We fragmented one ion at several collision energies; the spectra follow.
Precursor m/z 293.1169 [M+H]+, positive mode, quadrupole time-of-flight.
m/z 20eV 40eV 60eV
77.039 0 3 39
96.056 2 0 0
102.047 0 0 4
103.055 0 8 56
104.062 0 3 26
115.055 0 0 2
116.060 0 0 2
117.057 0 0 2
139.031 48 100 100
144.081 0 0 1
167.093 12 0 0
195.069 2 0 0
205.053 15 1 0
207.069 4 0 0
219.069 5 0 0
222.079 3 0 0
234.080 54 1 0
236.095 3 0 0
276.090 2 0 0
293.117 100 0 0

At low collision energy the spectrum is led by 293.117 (C14H18ClN4O+); at high energy, 139.031 (C8H8Cl+) takes over.
Peak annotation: 234.080 C12H13ClN3+, 205.053 C11H10ClN2+, 167.093 C7H11N4O+, 139.031 C8H8Cl+, 104.062 C8H8+, 103.055 C8H7+, 77.039 C6H5+. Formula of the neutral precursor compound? C14H17ClN4O. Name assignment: 2-(4-{[(4-chloro-2-methylphenyl)methyl]amino}-1H-pyrazol-1-yl)-N-methylacetamide. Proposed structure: c1(C)cc(Cl)ccc1CNc1cnn(CC(=O)NC)c1.
